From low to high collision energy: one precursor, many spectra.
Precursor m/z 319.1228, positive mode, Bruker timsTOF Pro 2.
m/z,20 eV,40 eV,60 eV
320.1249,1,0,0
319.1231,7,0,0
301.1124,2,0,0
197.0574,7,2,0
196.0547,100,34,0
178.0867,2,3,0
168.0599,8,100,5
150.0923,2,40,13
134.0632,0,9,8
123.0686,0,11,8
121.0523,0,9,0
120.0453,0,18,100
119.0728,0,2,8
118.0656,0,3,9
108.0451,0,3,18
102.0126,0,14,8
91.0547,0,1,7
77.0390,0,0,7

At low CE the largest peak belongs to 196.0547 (C8H10N3OS+); by high CE, 120.0453 (C7H6NO+) is largest.
Question: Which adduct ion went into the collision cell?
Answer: [M+H]+
Question: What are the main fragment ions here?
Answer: 196.0547 C8H10N3OS+, 168.0599 C7H10N3S+, 150.0923 C9H12NO+, 120.0453 C7H6NO+, 108.0451 C6H6NO+, 102.0126 C2H4N3S+
Question: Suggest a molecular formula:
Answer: C15H18N4O2S
Question: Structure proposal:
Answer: COc1ccccc1NC(=O)C(C)Sc1nncn1C1CC1
